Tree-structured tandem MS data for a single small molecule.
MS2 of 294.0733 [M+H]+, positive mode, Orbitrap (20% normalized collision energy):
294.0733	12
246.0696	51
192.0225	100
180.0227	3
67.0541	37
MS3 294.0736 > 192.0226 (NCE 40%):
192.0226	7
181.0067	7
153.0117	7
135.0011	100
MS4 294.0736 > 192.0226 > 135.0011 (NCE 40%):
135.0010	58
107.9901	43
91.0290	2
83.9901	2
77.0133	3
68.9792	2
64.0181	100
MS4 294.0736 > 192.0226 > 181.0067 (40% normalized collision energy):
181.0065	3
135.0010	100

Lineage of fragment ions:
C13H16N3OS2+ -(C5H10S)-> C8H6N3OS+ -(C2H3NO)-> C6H3N2S+
Formula: C13H15N3OS2
Smiles: CSCC1CCCN1C(=O)c1ncnc2sccc12
